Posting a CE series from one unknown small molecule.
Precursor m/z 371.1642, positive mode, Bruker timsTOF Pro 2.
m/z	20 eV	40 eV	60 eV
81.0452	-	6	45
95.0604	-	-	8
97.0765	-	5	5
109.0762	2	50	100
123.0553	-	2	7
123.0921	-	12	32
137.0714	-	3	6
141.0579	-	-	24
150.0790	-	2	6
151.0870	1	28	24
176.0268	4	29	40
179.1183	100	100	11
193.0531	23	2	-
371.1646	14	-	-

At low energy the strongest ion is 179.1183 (C10H15N2O+), but at high energy 109.0762 (C6H9N2+) outgrows it.
Note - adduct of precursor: [M+H]+. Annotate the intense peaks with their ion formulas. 193.0531 C10H10ClN2+, 179.1183 C10H15N2O+, 176.0268 C10H7ClN+, 151.0870 C8H11N2O+, 141.0579 C10H7N+, 123.0921 C7H11N2+, 109.0762 C6H9N2+, 81.0452 C4H5N2+. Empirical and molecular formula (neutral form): C20H23ClN4O. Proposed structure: CCn1cc(C2OCCCC2NCc2cc(Cl)cc3cccnc23)cn1.
